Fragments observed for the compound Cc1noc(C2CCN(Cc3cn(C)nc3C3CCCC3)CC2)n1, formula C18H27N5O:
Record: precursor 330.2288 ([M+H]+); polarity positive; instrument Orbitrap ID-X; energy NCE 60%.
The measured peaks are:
56.0493  4.1%, 67.0540  74.8%, 94.0649  4.1%, 97.0758  60.7%, 99.0916  4.9%
109.0758  100.0%, 163.1230  62.3%
